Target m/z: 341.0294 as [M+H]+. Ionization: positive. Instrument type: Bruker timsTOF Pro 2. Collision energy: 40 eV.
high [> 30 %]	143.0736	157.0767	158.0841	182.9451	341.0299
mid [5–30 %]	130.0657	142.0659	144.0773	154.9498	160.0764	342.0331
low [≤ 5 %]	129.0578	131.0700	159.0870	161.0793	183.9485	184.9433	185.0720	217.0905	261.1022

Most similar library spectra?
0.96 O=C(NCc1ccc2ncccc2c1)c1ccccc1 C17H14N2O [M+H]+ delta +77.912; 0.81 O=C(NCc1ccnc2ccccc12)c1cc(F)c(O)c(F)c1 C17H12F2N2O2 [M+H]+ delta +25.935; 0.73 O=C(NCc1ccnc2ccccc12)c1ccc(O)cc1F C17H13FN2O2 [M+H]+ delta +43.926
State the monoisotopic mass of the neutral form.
340.0211
Molecular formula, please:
C17H13BrN2O
Peak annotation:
261.1022 C17H13N2O+, 182.9451 C7H4BrO+, 158.0841 C10H10N2+, 157.0767 C10H9N2+, 154.9498 C6H4Br+, 143.0736 C10H9N+, 142.0659 C10H8N+, 130.0657 C9H8N+
Structural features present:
amide; benzene ring; pyridine; aryl bromide
Deduced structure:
O=C(NCc1ccc2ncccc2c1)c1ccccc1Br
Identify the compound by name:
2-bromo-N-[(quinolin-6-yl)methyl]benzamide
